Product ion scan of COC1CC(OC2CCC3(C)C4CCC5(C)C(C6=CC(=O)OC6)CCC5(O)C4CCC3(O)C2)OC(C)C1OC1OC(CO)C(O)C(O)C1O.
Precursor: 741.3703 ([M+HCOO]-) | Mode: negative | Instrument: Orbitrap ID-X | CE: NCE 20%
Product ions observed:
161.0451:999[C6H9O5-] 695.3638:965[C36H55O13-] 741.3678:788 533.3101:388[C30H45O8-]
